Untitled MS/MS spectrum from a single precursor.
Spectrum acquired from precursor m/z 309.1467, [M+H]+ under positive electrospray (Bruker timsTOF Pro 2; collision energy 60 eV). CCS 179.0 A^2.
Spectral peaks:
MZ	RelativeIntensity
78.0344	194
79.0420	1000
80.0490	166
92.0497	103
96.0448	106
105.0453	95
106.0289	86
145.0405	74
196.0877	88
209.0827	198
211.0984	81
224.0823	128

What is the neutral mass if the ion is [M+H]+? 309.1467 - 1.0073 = 308.1394 Da.
Searched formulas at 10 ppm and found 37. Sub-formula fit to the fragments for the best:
C16H16N6O +2.8 ppm, 100%
C11H16F4N6 +7.0 ppm, 92%
C15H20N2O5 +7.1 ppm, 91%
The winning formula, C16H16N6O, shows a +2.8 ppm deviation and RDBE 12.
Interpreting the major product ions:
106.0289 C6H4NO+, loss of C10H13N5
105.0453 C6H5N2+, loss of C10H12N4O
92.0497 C6H6N+, loss of C10H11N5O
79.0420 C5H5N+, loss of C11H12N5O
78.0344 C5H4N+, loss of C11H13N5O
These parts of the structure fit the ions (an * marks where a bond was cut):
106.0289 *C(=O)c1ccncc1
92.0497 *Nc1ccccc1*
79.0420 *c1ccncc1
78.0344 *c1ccncc1
Structure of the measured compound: N-{2-[1-(propan-2-yl)-1H-1,2,3,4-tetrazol-5-yl]phenyl}pyridine-4-carboxamide, C16H16N6O, c1ccc(NC(=O)c2ccncc2)c(-c2nnnn2C(C)C)c1.
